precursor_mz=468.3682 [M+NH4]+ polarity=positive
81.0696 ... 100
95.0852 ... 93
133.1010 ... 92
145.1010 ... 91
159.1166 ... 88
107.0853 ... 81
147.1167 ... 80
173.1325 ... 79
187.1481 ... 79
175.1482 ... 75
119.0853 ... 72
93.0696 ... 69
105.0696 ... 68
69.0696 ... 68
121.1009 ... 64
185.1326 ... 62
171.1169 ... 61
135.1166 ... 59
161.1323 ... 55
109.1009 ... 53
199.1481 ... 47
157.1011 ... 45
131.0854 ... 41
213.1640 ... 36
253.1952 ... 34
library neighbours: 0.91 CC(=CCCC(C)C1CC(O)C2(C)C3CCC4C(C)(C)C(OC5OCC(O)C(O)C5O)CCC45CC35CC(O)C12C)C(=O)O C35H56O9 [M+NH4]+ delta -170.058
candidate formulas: C25H48F2O2S (+0.1 ppm), C27H46O5 (-0.3 ppm), C23H42F4N4 (-0.4 ppm), C21H47N4O4P (+2.0 ppm); 15 CHNOPSFCl formulas within 5 ppm
formula: C27H46O5
precursor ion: C27H50NO5+
smiles: CCC1C(O)C2C(CC(O)C3(C)C(C(C)CC(C)C(=O)O)CCC23)C2(C)CCC(O)CC12
instrument: Orbitrap ID-X
collision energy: NCE 60
